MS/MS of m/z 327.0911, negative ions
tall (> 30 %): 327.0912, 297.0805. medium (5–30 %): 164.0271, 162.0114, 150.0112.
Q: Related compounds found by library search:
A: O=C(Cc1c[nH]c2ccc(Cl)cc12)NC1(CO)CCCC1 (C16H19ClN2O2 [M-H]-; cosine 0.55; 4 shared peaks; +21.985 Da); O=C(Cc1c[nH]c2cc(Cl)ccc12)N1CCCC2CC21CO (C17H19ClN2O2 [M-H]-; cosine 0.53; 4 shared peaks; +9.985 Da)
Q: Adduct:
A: [M-H]-
Q: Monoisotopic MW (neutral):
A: 328.0979
Q: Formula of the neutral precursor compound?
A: C18H17ClN2O2
Q: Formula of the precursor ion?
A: C18H16ClN2O2-
Q: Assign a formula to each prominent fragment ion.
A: 297.0805 C17H14ClN2O-; 164.0271 C9H7ClN-; 162.0114 C9H5ClN-; 150.0112 C8H5ClN-
Q: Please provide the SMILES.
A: O=C(Cc1c[nH]c2ccc(Cl)cc12)NC(CO)c1ccccc1
Q: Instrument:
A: Bruker timsTOF Pro 2
Q: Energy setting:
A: stepped 20/40/60 eV
Q: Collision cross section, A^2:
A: 173.3
